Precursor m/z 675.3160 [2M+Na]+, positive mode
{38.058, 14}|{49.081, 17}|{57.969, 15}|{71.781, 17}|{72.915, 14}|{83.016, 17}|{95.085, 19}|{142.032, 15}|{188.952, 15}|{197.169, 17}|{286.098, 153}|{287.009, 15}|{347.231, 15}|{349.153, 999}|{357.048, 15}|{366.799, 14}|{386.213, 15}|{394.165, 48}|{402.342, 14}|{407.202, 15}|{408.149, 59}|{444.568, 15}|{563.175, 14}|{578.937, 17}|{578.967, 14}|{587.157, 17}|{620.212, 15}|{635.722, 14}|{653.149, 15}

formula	C19H22N2O3
fragments	349.153 C19H22N2NaO3+
smiles	CC1CC(CNC(=O)c2cc(Oc3ccccc3)ccn2)C(C)O1
instrument	Bruker timsTOF Pro 2
collision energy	60 eV
ccs	262.3
